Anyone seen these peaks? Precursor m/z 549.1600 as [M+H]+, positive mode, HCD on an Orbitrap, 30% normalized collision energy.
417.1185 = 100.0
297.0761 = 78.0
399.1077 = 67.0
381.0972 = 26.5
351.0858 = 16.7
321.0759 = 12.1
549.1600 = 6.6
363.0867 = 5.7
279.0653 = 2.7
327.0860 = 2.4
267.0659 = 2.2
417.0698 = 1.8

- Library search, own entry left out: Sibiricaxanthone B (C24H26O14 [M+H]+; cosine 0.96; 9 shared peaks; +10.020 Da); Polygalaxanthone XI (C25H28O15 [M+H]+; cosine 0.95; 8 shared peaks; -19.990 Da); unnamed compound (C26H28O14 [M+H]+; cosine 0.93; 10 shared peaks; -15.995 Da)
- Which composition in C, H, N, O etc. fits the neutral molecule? C26H28O13
- Assign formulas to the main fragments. 417.1185 C21H21O9+, 399.1077 C21H19O8+, 297.0761 C17H13O5+
- Classification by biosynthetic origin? Shikimates and Phenylpropanoids / Isoflavonoids
- Elucidated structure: O=c1c(-c2ccc(O)cc2)coc2c(C3OC(COC4OCC(O)C(O)C4O)C(O)C(O)C3O)c(O)ccc12
- Substance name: Puerarin 6''-O-xyloside
